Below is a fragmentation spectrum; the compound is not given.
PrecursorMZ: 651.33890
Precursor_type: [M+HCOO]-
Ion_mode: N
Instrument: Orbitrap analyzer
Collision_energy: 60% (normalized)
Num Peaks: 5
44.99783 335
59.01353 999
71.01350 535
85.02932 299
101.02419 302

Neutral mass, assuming [M+HCOO]-: 651.33890 - 44.9982 = 606.3407 Da.
Accurate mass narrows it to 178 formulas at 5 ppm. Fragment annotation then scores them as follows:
C28H47N8O5P 0.0 ppm, 100%
C36H53Cl2FO2 +0.1 ppm, 100%
C29H47ClN8O4 -0.3 ppm, 100%
C33H50O10 +0.5 ppm, 100%
C34H54O5S2 -0.9 ppm, 100%
Result: C33H50O10 (+0.5 ppm, RDBE 9). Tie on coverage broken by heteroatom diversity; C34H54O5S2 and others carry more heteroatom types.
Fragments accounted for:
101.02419 C4H5O3-, loss of C30H46O9
85.02932 C4H5O2-, loss of C30H46O10
71.01350 C3H3O2-, loss of C31H48O10
59.01353 C2H3O2-, loss of C32H48O10; acetate or sugar cross-ring ion
44.99783 CHO2-, loss of C33H50O10
The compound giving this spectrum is (1beta,3beta,9xi,11alpha,14xi)-1,3,11-Trihydroxyfurosta-5,20(22),25-trien-27-yl beta-D-glucopyranoside, C33H50O10, SMILES C=C(CCC1=C(C)C2C(CC3C4CC=C5CC(O)CC(O)C5(C)C4C(O)CC32C)O1)COC1OC(CO)C(O)C(O)C1O.
Which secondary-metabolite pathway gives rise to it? Terpenoids / Steroids
Genus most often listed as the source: Helleborus
